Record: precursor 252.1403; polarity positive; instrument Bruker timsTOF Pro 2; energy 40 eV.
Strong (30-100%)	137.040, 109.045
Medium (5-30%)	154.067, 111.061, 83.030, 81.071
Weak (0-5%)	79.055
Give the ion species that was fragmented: [M+H]+
Possible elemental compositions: C14H18FNO2 (+3.5 ppm), C17H17NO (+8.0 ppm), C7H15F2N7O (+9.6 ppm); 8 CHNOPSFCl formulas within 10 ppm
Molecular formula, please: C14H18FNO2
Give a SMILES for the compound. Cc1cc(F)ccc1C(=O)NC1(CO)CCCC1
